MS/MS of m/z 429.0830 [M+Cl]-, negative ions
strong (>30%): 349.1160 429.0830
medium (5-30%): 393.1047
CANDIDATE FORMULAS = C9H24ClFN8O2S2 (-0.1 ppm), C16H21ClF6O2 (+0.4 ppm), C19H17F3N2O4 (-1.1 ppm), C12H23ClF3N4O3P (-3.1 ppm); 93 CHNOPSFCl formulas within 5 ppm
FORMULA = C19H17F3N2O4
FRAGMENTS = 349.1160 C18H16F3N2O2-
SMILES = COc1ccc(N2CC(CNC(=O)c3cccc(C(F)(F)F)c3)OC2=O)cc1
INSTRUMENT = Orbitrap ID-X
COLLISION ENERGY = NCE 15%
